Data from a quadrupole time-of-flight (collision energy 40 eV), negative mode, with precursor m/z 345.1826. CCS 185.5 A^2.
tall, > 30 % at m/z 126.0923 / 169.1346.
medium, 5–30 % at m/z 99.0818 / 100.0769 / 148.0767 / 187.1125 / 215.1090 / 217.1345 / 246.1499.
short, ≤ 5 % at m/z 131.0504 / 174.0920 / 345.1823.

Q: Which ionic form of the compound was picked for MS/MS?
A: [M-H]-
Q: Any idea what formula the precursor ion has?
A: C19H25N2O4-
Q: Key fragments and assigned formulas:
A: 217.1345 C13H17N2O-; 215.1090 C14H15O2-; 187.1125 C13H15O-; 169.1346 C9H17N2O-; 148.0767 C9H10NO-; 126.0923 C7H12NO-; 100.0769 C5H10NO-; 99.0818 C6H11O-
Q: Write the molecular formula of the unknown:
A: C19H26N2O4
Q: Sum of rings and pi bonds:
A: 8
Q: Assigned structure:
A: CC(C)(C)C(=O)N1CCN(C(=O)CCc2ccc(C(=O)O)cc2)CC1
